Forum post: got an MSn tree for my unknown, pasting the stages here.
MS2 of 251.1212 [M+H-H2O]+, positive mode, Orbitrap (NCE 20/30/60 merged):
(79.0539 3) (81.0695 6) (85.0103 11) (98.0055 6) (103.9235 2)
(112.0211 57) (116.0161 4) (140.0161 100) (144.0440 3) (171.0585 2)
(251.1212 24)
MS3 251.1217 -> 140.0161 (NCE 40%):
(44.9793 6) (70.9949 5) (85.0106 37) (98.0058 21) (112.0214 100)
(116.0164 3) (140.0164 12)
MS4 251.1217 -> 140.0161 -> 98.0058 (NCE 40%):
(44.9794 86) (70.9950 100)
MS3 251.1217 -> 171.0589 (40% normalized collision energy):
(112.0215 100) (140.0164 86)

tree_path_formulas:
C13H19N2OS+ -(C7H13N)-> C6H6NOS+ -(C2H2O)-> C4H4NS+
C13H19N2OS+ -(C6H8)-> C7H11N2OS+
Deduce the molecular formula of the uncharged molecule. C13H20N2O2S
SMILES: CN(CC1(O)CCCC1)C(=O)CCc1cscn1
